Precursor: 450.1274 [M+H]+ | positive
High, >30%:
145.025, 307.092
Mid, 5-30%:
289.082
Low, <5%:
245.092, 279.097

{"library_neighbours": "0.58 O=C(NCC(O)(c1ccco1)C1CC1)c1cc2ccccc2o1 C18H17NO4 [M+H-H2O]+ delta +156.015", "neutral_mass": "449.1199", "candidate_formulas": "C13H20ClF4N7O4 (0.0 ppm), C21H18F3N3O5 (+0.6 ppm), C11H25ClFN9O3S2 (+1.5 ppm), C17H31ClF2NO2PS2 (+2.4 ppm), C10H21ClF5N7O5 (-2.6 ppm); 140 CHNOPSFCl formulas within 5 ppm", "formula": "C21H18F3N3O5", "class": "Organoheterocyclic compounds > Pyridines and derivatives > Pyridinecarboxylic acids and derivatives", "smiles": "O=C(NCc1c(F)cc(F)cc1F)c1cn2c(c(O)c1=O)C(=O)N1C3CCC(C3)OC1C2", "name": "Bictegravir", "instrument": "Orbitrap ID-X", "collision_energy": "NCE 45"}
